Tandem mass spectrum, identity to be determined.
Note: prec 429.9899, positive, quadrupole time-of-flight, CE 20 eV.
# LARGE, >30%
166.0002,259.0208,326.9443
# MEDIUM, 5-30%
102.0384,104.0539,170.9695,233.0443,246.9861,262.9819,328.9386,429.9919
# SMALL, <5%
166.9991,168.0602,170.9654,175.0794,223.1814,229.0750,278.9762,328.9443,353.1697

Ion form [M+H]+; neutral M computed as 429.9899 - 1.0073 = 428.9826.
Elemental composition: C15H16BrN3O3S2, +2.3 ppm, RDBE 9.
Formulas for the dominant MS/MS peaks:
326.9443 C11H8BrN2O3S+, loss of C4H9NS
262.9819 C11H8BrN2O+, loss of C4H9NO2S2
259.0208 C9H11N2O3S2+, loss of C6H6BrN
166.0002 C4H8NO2S2+, loss of C11H9BrN2O
104.0539 C4H10NS+, loss of C11H7BrN2O3S
102.0384 C4H8NS+, loss of C11H9BrN2O3S
These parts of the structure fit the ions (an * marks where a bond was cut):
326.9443 *S(=O)(=O)c1c[nH]c(C(=O)Nc2ccc(Br)cc2)c1
262.9819 *c1c[nH]c(C(=O)Nc2ccc(Br)cc2)c1
259.0208 *C(=O)c1cc(S(=O)(=O)N2CCSCC2)c[nH]1
166.0002 *S(=O)(=O)N1CCSCC1
Candidate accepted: S1CCN(S(=O)(=O)c2c[nH]c(C(=O)Nc3ccc(Br)cc3)c2)CC1, C15H16BrN3O3S2.
